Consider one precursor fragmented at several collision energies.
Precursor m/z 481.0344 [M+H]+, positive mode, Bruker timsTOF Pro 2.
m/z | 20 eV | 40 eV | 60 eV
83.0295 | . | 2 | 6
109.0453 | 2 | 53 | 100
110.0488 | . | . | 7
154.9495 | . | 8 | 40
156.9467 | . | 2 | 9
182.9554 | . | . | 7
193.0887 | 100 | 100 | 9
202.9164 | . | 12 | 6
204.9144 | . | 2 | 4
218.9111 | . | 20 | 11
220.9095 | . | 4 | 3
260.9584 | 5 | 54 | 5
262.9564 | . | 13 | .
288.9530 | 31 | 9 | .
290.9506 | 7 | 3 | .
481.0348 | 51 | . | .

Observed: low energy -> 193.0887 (C9H10FN4+) base peak; high energy -> 109.0453 (C7H6F+) base peak.
Q: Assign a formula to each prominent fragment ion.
288.9530 C10H10BrO3S+, 260.9584 C9H10BrO2S+, 218.9111 C6H4BrO2S+, 202.9164 C6H4BrOS+, 193.0887 C9H10FN4+, 154.9495 C6H4Br+, 109.0453 C7H6F+
Give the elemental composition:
C19H18BrFN4O3S
Top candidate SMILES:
O=C(CCCS(=O)(=O)c1cccc(Br)c1)Nc1ncn(Cc2cccc(F)c2)n1
